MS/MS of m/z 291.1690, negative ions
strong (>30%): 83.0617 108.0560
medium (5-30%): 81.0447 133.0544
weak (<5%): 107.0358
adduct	[M-H]-
formula	C12H20N8O
groups	tertiary amine, morpholine
smiles	CCCn1nnnc1CN1CCOC(c2nc(C)n[nH]2)C1
name	2-(3-methyl-1H-1,2,4-triazol-5-yl)-4-[(1-propyl-1H-1,2,3,4-tetrazol-5-yl)methyl]morpholine
instrument	Bruker timsTOF Pro 2
collision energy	60 eV
ccs	174.5
